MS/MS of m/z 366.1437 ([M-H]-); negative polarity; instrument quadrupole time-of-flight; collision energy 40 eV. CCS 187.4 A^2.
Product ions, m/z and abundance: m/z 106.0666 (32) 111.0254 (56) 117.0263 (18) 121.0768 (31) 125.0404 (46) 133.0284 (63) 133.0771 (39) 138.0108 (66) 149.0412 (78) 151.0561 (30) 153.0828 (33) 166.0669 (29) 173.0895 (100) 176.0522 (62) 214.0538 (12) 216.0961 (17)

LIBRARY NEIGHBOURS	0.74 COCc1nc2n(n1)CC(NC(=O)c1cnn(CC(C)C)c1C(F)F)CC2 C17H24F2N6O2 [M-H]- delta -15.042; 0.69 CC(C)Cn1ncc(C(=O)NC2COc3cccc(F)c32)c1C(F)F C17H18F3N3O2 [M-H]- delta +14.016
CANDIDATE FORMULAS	C18H20F3N3O2 (+0.6 ppm), C16H25F3NO3P (-3.9 ppm), C12H25N5O6S (-4.3 ppm), C20H27ClFNS (-7.4 ppm), C16H22FN5O2S (+8.6 ppm); 74 CHNOPSFCl formulas within 10 ppm
FORMULA	C18H20F3N3O2
FRAGMENTS	176.0522 C10H7FNO-, 173.0895 C8H11F2N2-, 149.0412 C9H6FO-, 138.0108 C5HFN3O-, 111.0254 C6H4FO-
GROUPS	amide, benzene ring, pyrazole, aryl fluoride
SMILES	CC(C)Cn1ncc(C(=O)NC2c3cccc(F)c3OC2C)c1C(F)F
